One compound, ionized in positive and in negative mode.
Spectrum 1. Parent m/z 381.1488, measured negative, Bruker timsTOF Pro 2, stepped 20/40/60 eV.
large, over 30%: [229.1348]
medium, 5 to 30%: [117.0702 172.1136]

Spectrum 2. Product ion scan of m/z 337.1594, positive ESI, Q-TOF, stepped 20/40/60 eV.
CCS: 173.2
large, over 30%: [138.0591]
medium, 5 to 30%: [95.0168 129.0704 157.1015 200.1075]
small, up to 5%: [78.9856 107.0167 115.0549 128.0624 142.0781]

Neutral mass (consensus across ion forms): 336.1506 from 381.1488 as [M+HCOO]-, 336.1521 from 337.1594 as [M+H]+
1. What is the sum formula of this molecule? C17H24N2O3S
2. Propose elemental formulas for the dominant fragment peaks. from the [M+HCOO]- precursor, 229.1348 C14H17N2O-; 172.1136 C12H14N-; 117.0702 C9H9-
3. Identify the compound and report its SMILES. CN(CCS(C)(=O)=O)C(=O)NCC1CC12CCc1ccccc12
